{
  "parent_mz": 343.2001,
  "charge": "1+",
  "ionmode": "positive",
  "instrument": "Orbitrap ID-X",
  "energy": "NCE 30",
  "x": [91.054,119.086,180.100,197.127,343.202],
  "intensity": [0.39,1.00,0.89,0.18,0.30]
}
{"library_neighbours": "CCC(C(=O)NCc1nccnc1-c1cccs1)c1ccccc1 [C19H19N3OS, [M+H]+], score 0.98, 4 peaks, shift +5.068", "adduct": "[M+H]+", "neutral_mass": "342.1919", "formula": "C18H25F3N2O", "precursor_ion": "C18H26F3N2O+", "fragments": "197.127 C8H16F3N2+; 180.100 C8H13F3N+; 119.086 C9H11+; 91.054 C7H7+", "smiles": "CCC(C(=O)NCC1CCN(CC(F)(F)F)CC1)c1ccccc1"}
